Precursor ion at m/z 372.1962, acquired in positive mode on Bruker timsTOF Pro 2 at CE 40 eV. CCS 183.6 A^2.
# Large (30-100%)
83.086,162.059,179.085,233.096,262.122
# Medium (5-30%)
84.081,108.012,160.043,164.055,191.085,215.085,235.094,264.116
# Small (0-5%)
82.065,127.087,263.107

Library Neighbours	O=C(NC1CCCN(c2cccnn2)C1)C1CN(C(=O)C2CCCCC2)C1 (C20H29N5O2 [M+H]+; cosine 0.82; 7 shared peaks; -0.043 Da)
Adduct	[M+H]+
Formula	C17H29N3O4S
Precursor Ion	C17H30N3O4S+
Fragments	262.122 C10H20N3O3S+, 162.059 C6H12NO2S+, 108.012 C2H6NO2S+, 84.081 C5H10N+, 83.086 C6H11+
Rdbe	5
Groups	amide, sulfonamide, pyrrolidine
Smiles	CS(=O)(=O)N1CCC(CNC(=O)C2CN(C(=O)C3CCCCC3)C2)C1
